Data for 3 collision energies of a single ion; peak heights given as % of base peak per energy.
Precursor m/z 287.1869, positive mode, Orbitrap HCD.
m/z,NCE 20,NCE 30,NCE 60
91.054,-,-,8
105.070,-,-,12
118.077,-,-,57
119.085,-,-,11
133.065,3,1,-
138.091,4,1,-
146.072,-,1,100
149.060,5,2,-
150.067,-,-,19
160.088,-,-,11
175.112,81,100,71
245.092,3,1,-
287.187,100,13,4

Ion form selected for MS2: [M+H]+. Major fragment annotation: 175.112 C12H15O+; 119.085 C9H11+; 118.077 C9H10+. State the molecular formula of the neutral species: C16H22N4O. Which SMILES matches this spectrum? CCn1cnnc1NC(=O)c1ccc(C(C)(C)CC)cc1.
